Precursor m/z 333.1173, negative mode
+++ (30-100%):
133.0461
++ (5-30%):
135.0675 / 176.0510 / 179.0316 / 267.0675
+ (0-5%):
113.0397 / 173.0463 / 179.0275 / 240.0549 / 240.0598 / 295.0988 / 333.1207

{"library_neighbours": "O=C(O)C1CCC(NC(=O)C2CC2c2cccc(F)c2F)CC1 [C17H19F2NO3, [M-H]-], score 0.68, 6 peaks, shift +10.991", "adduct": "[M-H]-", "formula": "C16H16F2N4O2", "rdbe": "10", "smiles": "CCn1cc(NC(=O)C2CC2c2ccc(F)cc2F)c(C(N)=O)n1", "instrument": "Bruker timsTOF Pro 2", "collision_energy": "40 eV", "ccs": "185.5"}
